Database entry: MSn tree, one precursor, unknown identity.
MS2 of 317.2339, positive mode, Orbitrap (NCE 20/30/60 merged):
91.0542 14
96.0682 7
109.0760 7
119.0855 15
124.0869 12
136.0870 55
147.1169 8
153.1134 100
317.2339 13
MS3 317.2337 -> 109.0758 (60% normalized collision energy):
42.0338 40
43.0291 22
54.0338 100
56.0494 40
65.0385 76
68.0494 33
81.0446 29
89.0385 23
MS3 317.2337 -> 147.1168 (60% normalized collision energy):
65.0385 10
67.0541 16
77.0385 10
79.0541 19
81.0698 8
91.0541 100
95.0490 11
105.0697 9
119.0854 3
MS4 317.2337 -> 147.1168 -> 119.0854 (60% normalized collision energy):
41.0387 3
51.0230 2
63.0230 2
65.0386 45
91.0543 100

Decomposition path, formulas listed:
C18H29N4O+ -(C7H14N4O)-> C11H15+ -(C2H4)-> C9H11+
1. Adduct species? [M+H]+
2. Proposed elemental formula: C18H28N4O
3. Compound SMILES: Cn1nc(C2CC2)nc1CNC1(CO)C2CC3CC(C2)CC1C3
